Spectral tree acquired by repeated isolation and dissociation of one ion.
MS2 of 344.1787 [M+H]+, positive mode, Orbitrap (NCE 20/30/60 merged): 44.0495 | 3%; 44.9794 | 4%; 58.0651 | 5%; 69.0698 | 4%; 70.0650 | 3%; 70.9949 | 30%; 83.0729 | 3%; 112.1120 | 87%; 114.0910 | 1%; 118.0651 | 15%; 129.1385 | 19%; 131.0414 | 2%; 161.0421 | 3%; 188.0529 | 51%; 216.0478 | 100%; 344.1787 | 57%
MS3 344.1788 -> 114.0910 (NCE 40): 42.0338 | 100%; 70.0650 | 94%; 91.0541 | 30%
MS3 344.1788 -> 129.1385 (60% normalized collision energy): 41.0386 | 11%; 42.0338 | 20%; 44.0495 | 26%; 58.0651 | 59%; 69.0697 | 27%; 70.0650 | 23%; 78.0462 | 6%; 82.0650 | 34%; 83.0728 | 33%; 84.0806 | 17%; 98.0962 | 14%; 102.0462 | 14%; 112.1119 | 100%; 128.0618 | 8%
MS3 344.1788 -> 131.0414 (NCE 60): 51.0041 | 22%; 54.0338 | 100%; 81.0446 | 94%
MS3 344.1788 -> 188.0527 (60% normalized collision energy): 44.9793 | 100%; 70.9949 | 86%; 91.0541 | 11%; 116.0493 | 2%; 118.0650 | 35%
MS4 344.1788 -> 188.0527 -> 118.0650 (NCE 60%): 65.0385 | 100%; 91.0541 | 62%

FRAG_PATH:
C19H26N3OS+ -(C13H14N2S)-> C6H12NO+
C19H26N3OS+ -(C12H9NOS)-> C7H17N2+
C19H26N3OS+ -(C8H16N2O)-> C11H10NS+
Q: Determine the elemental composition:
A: C19H25N3OS
Q: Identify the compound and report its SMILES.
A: Cc1ccc(-c2nc(CC(=O)NCC3CCN(C)CC3)cs2)cc1
